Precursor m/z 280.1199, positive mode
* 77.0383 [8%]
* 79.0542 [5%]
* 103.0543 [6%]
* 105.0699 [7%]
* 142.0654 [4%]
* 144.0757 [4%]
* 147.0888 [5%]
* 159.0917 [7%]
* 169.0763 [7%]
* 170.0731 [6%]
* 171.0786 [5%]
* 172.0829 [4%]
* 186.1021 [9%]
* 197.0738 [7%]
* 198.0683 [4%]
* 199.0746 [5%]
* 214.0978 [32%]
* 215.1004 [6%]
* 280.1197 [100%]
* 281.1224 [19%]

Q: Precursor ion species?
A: [M+H]+
Q: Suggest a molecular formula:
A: C15H13N5O
Q: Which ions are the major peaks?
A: 105.0699 C8H9+; 103.0543 C8H7+; 77.0383 C6H5+
Q: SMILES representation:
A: n1cn(CC#N)c(=O)c2cnn(-c3cc(C)cc(C)c3)c12
Q: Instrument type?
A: Bruker timsTOF Pro 2
Q: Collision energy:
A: stepped 20/40/60 eV
Q: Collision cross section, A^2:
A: 171.7
